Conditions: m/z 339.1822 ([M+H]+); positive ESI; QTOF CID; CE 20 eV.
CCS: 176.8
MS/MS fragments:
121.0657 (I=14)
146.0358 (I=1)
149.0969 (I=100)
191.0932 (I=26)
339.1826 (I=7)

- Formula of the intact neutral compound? C19H22N4O2
- Identify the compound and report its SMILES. CCN(C(=O)c1cn2cccnc2n1)C(C)Cc1ccc(OC)cc1
